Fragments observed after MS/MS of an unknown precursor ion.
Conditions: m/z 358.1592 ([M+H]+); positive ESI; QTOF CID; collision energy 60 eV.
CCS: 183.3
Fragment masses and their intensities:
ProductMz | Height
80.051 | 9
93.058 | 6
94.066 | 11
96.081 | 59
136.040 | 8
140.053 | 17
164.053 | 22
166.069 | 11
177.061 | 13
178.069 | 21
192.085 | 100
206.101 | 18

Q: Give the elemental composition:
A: C19H23N3O2S
Q: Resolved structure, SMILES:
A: C1CC(c2nc3c(s2)CCCC3)CCN1Cc1ncccc1C(=O)O
